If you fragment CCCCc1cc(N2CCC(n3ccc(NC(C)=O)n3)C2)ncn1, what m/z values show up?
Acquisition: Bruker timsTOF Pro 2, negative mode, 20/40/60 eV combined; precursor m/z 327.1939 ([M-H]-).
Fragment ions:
ProductMz	Relative intensity	ion
82.041	44	C3H4N3-
107.048	4
124.051	56	C5H6N3O-
150.103	28	C8H12N3-
285.184	15	C15H21N6-
327.194	100	C17H23N6O-
